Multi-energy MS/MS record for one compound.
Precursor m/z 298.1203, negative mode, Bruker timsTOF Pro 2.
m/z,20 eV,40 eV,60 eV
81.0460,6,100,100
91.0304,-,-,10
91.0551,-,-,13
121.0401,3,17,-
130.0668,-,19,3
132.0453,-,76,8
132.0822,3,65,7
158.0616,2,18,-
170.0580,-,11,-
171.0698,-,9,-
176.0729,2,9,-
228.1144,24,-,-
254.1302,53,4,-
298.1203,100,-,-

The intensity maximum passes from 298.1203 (C16H16N3O3-) at low energy to 81.0460 (C4H5N2-) at high energy.
Name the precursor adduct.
[M-H]-
What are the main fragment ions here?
254.1302 C15H16N3O-; 228.1144 C13H14N3O-; 158.0616 C10H8NO-; 132.0822 C9H10N-; 132.0453 C8H6NO-; 130.0668 C9H8N-; 121.0401 C6H5N2O-; 91.0551 C7H7-
Molecular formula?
C16H17N3O3
Molecule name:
rac-(1R,2R)-2-{4-[2-(4-methyl-1H-pyrazol-1-yl)acetamido]phenyl}cyclopropane-1-carboxylic acid
Annotated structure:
Cc1cnn(CC(=O)Nc2ccc(C3CC3C(=O)O)cc2)c1
